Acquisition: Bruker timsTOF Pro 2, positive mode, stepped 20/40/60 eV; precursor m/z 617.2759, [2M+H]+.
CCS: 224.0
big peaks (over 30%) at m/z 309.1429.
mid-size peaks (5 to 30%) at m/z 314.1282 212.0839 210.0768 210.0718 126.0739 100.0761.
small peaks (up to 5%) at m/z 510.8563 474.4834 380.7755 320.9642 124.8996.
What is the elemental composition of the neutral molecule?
C13H19F3N2O3
State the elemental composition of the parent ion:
C26H39F6N4O6+
Structure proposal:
O=C(NC1C2COCC21)N1CCCC(O)(C(F)(F)F)CC1
